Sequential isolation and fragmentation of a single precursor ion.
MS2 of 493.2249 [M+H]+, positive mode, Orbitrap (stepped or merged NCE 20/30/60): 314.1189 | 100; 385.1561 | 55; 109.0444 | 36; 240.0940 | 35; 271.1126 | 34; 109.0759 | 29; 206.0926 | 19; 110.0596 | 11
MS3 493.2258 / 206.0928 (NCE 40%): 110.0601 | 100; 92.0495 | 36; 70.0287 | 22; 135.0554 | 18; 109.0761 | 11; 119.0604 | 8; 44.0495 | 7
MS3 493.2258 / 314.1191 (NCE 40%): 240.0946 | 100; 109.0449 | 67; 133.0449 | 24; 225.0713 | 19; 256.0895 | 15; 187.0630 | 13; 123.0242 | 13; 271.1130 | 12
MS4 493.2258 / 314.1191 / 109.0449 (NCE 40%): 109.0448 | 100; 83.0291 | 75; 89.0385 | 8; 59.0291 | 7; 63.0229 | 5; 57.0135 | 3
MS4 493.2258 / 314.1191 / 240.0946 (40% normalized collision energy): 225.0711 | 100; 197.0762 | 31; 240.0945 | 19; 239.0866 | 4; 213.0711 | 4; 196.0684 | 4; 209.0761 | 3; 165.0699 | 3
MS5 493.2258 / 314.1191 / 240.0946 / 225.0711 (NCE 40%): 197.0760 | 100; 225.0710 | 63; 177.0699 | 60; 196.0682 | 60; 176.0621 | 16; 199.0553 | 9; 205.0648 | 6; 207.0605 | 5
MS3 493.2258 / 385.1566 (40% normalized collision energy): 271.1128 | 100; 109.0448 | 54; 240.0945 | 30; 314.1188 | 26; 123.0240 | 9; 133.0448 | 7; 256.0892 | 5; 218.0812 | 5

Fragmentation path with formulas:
C27H30FN4O4+, minus C17H18FNO2 gives C10H12N3O2+
C27H30FN4O4+, minus C9H13N3O gives C18H17FNO3+, minus C11H11NO3 gives C7H6F+
C27H30FN4O4+, minus C9H13N3O gives C18H17FNO3+, minus C2H4NO2 gives C16H13FO+, minus CH3 gives C15H10FO+
C27H30FN4O4+, minus C6H8N2 gives C21H22FN2O4+
1. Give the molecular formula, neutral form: C27H29FN4O4
2. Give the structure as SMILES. c1cc(F)ccc1C1c2cc(OC)c(OC)cc2CCN1C(=O)NC(C)C(=O)NCc1ccccn1
